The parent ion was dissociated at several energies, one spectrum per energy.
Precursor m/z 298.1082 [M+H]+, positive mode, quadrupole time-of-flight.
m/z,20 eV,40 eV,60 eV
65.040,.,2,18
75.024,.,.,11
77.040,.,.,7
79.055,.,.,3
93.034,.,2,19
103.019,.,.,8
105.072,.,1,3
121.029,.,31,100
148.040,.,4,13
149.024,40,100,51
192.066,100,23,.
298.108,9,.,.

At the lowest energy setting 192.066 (C10H10NO3+) is the base peak; at the highest, 121.029 (C7H5O2+) is.
FRAGMENTS	192.066 C10H10NO3+, 149.024 C8H5O3+, 148.040 C8H6NO2+, 121.029 C7H5O2+, 93.034 C6H5O+, 75.024 C6H3+, 65.040 C5H5+
FORMULA	C17H15NO4
SMILES	O=C(O)c1cccc(C(=O)N2CCOc3ccccc3C2)c1
NAME	3-(2,3,4,5-tetrahydro-1,4-benzoxazepine-4-carbonyl)benzoic acid
